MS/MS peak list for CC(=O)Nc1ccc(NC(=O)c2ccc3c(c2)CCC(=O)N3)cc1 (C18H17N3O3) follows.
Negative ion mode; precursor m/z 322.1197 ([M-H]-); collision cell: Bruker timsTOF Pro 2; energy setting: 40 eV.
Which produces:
[
(175.0514,100) C9H7N2O2-
(146.0614,86) C9H8NO-
(133.0410,67) C7H5N2O-
(280.1090,23) C16H14N3O2-
(322.1205,23) C18H16N3O3-
(279.1010,16)
(278.0936,8) C16H12N3O2-
(132.0466,6) C8H6NO-
(145.0537,6) C9H7NO-
(105.0453,5) C6H5N2-
(149.0713,4) C8H9N2O-
(144.0455,4) C9H6NO-
]
CCS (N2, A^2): 187.2
